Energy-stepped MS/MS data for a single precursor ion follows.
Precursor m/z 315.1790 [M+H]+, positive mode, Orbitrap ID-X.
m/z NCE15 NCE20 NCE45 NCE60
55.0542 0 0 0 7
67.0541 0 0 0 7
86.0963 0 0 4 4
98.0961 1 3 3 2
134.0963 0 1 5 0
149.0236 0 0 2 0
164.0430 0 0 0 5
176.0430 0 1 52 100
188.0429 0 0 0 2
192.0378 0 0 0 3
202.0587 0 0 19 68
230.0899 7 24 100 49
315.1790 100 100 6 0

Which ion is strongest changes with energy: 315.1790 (C15H22F3N4+) at the low end, 176.0430 (C6H5F3N3+) at the high end.
Fragments	230.0899 C10H11F3N3+; 202.0587 C8H7F3N3+; 176.0430 C6H5F3N3+
Formula	C15H21F3N4
Smiles	FC(F)(F)c1ccnc(N2CCC(N3CCCCC3)CC2)n1
Name	1'-[4-(trifluoromethyl)pyrimidin-2-yl]-1,4'-bipiperidine
